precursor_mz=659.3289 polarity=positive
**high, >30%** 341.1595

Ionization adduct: [2M+Na]+
Molecular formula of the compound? C16H22N4O3
Sum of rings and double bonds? 8
Instrument: Bruker timsTOF Pro 2
CE: 20 eV
CCS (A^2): 256.1
